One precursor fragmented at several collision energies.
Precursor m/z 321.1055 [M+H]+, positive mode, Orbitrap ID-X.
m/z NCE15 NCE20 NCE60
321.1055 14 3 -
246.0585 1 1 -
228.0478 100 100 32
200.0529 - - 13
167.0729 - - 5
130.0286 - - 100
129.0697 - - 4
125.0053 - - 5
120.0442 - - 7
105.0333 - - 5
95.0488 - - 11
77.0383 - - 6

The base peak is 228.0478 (C13H10NOS+) when the collision energy is low and 130.0286 (C8H4NO+) when it is high.
Deduce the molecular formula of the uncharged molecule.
C19H16N2OS
Annotated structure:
Cc1ccc(C2Nc3ccccc3C(=O)N2c2ccccc2)s1
